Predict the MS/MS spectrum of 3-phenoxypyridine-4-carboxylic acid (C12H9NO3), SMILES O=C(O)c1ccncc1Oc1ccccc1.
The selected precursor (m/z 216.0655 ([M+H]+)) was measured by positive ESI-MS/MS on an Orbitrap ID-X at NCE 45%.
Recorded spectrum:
+++ (>30%): 78.034, 79.041, 122.024, 140.034, 216.066
++ (5-30%): 94.029, 172.076, 198.055
